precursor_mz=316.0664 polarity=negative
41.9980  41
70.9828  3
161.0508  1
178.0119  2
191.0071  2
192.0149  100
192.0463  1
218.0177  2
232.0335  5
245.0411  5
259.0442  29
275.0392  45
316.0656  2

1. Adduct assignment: [M-H]-
2. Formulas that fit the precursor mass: C17H11N5S (+0.5 ppm), C14H12FN5OS (-3.1 ppm), C8H11F4N5O4 (-3.3 ppm), C15H18Cl2FNO (-4.0 ppm), C9H15F3N3O4P (-4.9 ppm); 26 CHNOPSFCl formulas within 5 ppm
3. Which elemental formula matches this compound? C14H12FN5OS
4. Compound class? Thiazoles
5. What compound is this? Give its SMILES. CC(=NNc1nc(-c2ccc(F)cc2)cs1)c1nonc1C
6. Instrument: Orbitrap ID-X
7. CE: 30% (normalized)
